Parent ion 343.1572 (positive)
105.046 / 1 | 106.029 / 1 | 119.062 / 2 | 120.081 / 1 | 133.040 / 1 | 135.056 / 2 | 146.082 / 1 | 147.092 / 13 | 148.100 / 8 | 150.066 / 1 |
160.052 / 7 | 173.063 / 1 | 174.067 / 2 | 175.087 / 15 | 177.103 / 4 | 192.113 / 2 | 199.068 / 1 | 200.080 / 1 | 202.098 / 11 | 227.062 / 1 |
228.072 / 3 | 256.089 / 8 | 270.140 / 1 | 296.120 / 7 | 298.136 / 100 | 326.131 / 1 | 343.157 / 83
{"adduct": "[M+H]+", "formula": "C18H19FN4O2", "fragments": "298.136 C17H17FN3O+, 296.120 C17H15FN3O+, 256.089 C14H11FN3O+, 175.087 C10H11N2O+, 148.100 C9H12N2+", "smiles": "NC(=O)C(NC(=O)c1ccc(N2CCCC2)nc1)c1ccc(F)cc1", "instrument": "Bruker timsTOF Pro 2", "collision_energy": "stepped 20/40/60 eV", "ccs": "189.9"}
